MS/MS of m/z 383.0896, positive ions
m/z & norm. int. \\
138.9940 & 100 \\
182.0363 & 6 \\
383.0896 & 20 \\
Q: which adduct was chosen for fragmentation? [M+H]+. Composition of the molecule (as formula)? C19H15ClN4O3. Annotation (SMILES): N#Cc1nc(-c2ccco2)oc1N1CCN(C(=O)c2cccc(Cl)c2)CC1. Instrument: Orbitrap ID-X. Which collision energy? NCE 20%.
